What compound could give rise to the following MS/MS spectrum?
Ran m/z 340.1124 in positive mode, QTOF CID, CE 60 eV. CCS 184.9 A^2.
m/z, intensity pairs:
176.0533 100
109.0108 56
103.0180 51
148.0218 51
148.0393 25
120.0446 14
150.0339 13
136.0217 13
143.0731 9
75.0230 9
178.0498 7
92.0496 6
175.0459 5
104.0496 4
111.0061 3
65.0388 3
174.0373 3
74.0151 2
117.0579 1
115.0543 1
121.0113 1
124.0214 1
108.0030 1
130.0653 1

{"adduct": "[M+H]+", "neutral_mass": "339.1041", "precursor_ion": "C18H18N3O2S+", "fragments": "176.0533 C10H10NS+; 148.0393 C8H6NO2+; 148.0218 C8H6NS+; 143.0731 C10H9N+; 136.0217 C7H6NS+; 120.0446 C7H6NO+; 103.0180 C7H3O+; 75.0230 C6H3+", "formula": "C18H17N3O2S", "rdbe": "12", "groups": "amide; benzene ring; thiazole", "smiles": "C(=O)(NC(C)Cc1nc2ccccc2s1)c1ccc(C(N)=O)cc1"}
